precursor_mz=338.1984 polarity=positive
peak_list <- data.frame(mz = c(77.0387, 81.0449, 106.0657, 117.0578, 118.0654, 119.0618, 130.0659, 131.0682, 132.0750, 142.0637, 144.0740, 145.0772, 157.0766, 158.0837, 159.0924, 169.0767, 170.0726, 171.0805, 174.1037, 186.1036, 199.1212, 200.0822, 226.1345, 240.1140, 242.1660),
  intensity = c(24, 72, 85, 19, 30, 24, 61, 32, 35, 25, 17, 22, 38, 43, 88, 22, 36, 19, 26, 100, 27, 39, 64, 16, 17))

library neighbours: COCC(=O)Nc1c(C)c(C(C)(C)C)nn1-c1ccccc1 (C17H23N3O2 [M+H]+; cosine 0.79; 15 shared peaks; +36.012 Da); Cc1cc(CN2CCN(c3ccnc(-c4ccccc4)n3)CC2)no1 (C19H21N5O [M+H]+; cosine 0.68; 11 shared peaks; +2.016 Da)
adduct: [M+H]+
candidate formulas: C16H24FN5O2 (-0.8 ppm), C11H25ClFN9 (+1.7 ppm), C19H23N5O (+2.6 ppm), C14H29FN3O3P (-5.7 ppm), C12H28N5O4P (+9.6 ppm); 22 CHNOPSFCl formulas within 10 ppm
formula: C19H23N5O
fragments: 226.1345 C14H16N3+, 200.0822 C11H10N3O+, 186.1036 C11H12N3+, 170.0726 C10H8N3+, 159.0924 C10H11N2+, 158.0837 C10H10N2+, 157.0766 C10H9N2+, 81.0449 C4H5N2+
smiles: Cc1c(C(C)(C)C)nn(-c2ccccc2)c1NC(=O)Cn1cccn1
name: N-(3-tert-butyl-4-methyl-1-phenyl-1H-pyrazol-5-yl)-2-(1H-pyrazol-1-yl)acetamide
instrument: Bruker timsTOF Pro 2
collision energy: 60 eV
ccs: 182.6
